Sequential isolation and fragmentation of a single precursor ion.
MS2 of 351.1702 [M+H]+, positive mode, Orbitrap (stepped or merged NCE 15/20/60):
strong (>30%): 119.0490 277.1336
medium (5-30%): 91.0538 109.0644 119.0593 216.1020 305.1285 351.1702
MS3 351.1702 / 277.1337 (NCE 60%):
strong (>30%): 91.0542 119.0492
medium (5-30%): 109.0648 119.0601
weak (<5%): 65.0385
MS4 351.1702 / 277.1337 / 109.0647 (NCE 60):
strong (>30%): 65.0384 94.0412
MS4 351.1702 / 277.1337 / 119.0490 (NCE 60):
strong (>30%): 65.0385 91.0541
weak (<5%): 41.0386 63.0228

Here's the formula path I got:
C21H23N2O3+, minus C3H6O2 gives C18H17N2O+, minus C10H10N2 gives C8H7O+
Formula	C21H22N2O3
Class	Benzoic acids and derivatives
Smiles	CCOC(=O)C(Cc1c[nH]c2ccccc12)NC(=O)c1ccc(C)cc1
